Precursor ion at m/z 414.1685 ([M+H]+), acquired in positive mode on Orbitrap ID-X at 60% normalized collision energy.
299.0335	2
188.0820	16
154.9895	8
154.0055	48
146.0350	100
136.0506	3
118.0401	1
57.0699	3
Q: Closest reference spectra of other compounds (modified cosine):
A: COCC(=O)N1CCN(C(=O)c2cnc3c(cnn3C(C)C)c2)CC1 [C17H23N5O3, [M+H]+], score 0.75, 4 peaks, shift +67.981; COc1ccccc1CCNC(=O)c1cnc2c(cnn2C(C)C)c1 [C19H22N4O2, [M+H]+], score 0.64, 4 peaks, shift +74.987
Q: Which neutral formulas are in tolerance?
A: C13H25ClF5N5O2 (-1.1 ppm), C21H24ClN5O2 (-1.5 ppm), C22H27N3OS2 (+4.0 ppm); 63 CHNOPSFCl formulas within 5 ppm
Q: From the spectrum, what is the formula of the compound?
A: C21H24ClN5O2
Q: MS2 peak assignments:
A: 188.0820 C10H10N3O+; 154.0055 C7H5ClNO+; 146.0350 C7H4N3O+; 57.0699 C4H9+
Q: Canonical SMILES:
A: CC(C)CNC(=O)c1ccc(NC(=O)c2cnc3c(cnn3C(C)C)c2)cc1Cl
